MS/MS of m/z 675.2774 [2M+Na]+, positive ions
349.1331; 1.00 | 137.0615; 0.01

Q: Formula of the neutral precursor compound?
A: C19H19FN2O2
Q: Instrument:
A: Bruker timsTOF Pro 2
Q: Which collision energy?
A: 20/40/60 eV combined
Q: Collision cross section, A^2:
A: 247.7
